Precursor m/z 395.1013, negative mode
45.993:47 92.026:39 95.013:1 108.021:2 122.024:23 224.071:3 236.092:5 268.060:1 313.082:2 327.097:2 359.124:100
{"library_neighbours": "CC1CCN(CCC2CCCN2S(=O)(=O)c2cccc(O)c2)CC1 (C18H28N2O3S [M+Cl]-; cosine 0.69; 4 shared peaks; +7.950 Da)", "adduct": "[M+Cl]-", "candidate_formulas": "C18H20N2O6 (-0.7 ppm), C17H26FO3PS (-1.5 ppm), C20H25O2PS (+1.7 ppm), C24H18F2O (-1.9 ppm), C19H21FN2O2S (+3.1 ppm); 46 CHNOPSFCl formulas within 5 ppm", "formula": "C18H20N2O6", "neutral_losses": "ClH (hydrogen chloride) to 359.124", "smiles": "CCOC(=O)C1=C(C)NC(C)=C(C(=O)OC)C1c1cccc([N+](=O)[O-])c1", "name": "nitrendipine", "instrument": "Orbitrap ID-X, MSn scans merged into one pseudo-MS2", "collision_energy": "NCE 15/20/40/60 merged"}
